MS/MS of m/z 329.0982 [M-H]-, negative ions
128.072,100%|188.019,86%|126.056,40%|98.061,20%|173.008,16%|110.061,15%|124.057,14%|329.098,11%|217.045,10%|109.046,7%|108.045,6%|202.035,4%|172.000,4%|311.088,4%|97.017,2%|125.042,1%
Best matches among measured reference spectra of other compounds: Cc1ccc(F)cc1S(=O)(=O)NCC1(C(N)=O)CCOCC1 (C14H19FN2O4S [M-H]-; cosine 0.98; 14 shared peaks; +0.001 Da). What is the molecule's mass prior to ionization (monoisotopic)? 330.1050. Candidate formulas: C14H19FN2O4S (+1.6 ppm), C25H14O (+3.1 ppm), C14H20ClFN4S (-8.0 ppm); 71 CHNOPSFCl formulas within 10 ppm. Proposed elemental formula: C14H19FN2O4S. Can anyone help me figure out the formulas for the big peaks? 188.019 C7H7FNO2S-; 128.072 C6H10NO2-; 126.056 C6H8NO2-. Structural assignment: Cc1ccc(S(=O)(=O)NCC2(C(N)=O)CCOCC2)cc1F. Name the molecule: 4-[(3-fluoro-4-methylbenzenesulfonamido)methyl]oxane-4-carboxamide. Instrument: Bruker timsTOF Pro 2. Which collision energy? 40 eV. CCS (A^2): 174.6.
